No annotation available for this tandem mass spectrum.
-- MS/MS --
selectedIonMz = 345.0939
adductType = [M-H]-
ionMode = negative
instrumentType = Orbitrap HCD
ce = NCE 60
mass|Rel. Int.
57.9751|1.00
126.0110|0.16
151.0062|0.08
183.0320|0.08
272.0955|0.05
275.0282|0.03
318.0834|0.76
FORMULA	C17H19ClN4S
SMILES	CC1CCC2(CC1)C(Nc1cccc(Cl)c1)=NC(=S)N2CC#N
